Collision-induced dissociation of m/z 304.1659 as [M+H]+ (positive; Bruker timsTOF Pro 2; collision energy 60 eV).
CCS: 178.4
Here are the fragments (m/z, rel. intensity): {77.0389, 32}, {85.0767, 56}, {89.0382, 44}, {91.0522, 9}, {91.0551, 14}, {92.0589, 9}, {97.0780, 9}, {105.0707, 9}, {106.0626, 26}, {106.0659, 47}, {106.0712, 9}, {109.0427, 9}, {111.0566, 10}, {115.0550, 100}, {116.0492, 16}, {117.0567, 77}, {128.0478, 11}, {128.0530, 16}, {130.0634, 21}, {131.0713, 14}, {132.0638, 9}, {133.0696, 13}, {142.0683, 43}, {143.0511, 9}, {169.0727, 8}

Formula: C16H21N3O3
Groups: amide, methoxy, benzene ring
Smiles: CCCc1noc(CCC(=O)Nc2cccc(COC)c2)n1
